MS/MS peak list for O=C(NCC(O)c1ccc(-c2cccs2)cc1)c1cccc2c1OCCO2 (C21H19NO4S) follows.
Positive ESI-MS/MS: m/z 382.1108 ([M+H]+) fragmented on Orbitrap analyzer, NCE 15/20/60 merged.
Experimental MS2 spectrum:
364.1000:54[C21H18NO3S+] 163.0389:100[C9H7O3+] 135.0439:2[C8H7O2+] 121.0282:3[C7H5O2+] 107.0489:8[C7H7O+] 107.0125:8[C6H3O2+] 79.0539:4[C6H7+]
